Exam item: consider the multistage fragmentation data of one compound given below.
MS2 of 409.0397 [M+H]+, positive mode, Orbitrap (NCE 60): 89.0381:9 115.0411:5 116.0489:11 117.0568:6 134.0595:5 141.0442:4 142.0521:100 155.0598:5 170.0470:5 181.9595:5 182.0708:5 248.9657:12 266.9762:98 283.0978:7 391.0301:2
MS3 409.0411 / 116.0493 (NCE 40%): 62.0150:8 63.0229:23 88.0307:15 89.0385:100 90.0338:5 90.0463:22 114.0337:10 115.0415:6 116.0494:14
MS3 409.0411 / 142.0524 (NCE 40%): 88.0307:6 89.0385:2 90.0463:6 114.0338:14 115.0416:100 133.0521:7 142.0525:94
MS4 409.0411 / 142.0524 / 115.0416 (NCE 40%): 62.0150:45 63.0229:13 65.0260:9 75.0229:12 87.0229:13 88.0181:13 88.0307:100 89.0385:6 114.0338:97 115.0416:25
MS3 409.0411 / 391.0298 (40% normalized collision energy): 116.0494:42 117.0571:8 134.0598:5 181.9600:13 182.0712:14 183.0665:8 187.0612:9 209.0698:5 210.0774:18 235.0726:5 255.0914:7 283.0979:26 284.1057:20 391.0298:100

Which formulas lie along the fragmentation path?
C18H14BrN6O+, minus C9H8BrN4O gives C9H6N2+, minus CHN gives C8H5N+
C18H14BrN6O+, minus H2O gives C18H12BrN6+
formula	C18H13BrN6O
smiles	O=C(Nc1cn[nH]c1-c1ccccn1)c1ccn(-c2ccc(Br)cc2)n1
